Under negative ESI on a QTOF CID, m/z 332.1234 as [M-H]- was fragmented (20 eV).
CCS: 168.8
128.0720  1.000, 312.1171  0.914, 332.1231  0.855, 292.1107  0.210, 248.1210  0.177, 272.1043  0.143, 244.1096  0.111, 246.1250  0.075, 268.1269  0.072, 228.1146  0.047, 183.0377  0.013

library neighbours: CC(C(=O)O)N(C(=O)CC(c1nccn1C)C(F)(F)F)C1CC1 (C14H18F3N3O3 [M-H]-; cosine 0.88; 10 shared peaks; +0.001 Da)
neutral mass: 333.1300
formula: C14H18F3N3O3
fragments: 312.1171 C14H16F2N3O3-; 292.1107 C14H15FN3O3-; 128.0720 C6H10NO2-
neutral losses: FH (hydrogen fluoride) to 312.1171
smiles: Cn1ccnc1C(CC(=O)N1CCCCC1C(=O)O)C(F)(F)F
name: 1-[4,4,4-trifluoro-3-(1-methyl-1H-imidazol-2-yl)butanoyl]piperidine-2-carboxylic acid
